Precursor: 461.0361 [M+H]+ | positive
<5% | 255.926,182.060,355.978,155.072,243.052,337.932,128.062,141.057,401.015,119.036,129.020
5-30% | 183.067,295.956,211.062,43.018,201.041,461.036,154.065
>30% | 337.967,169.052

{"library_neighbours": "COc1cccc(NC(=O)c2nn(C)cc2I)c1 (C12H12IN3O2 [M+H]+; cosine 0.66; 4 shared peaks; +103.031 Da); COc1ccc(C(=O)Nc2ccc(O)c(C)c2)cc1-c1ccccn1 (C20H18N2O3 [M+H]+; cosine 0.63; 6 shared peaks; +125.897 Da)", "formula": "C20H17IN2O3", "smiles": "c1(C2Nc3ccc(I)cc3C(=O)N2c2ccc(OC)cc2)ccc(C)o1", "instrument": "Orbitrap ID-X", "collision_energy": "merged NCE 20/30/60"}
